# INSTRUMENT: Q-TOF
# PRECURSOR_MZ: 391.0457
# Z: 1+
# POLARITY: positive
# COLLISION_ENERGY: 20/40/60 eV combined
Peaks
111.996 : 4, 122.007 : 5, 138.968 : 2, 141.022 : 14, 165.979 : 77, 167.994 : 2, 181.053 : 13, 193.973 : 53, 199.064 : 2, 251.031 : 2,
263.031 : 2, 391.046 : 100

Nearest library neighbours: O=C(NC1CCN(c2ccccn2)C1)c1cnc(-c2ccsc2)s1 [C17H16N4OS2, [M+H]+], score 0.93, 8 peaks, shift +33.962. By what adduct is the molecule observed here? [M+H]+. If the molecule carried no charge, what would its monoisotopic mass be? 390.0376. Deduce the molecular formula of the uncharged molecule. C17H15ClN4OS2. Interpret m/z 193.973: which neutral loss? C9H12ClN3. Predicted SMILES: O=C(NC1CCN(c2ncccc2Cl)C1)c1cnc(-c2ccsc2)s1.
